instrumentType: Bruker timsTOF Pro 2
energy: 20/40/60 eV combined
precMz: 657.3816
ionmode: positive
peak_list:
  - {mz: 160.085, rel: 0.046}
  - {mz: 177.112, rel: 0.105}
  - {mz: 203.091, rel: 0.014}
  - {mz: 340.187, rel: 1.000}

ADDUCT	[2M+Na]+
FORMULA	C15H23N7O
GROUPS	tertiary amine, urea, pyrazole
SMILES	CC1CC1c1cc(NC(=O)Nc2ccn(CCN(C)C)n2)[nH]n1
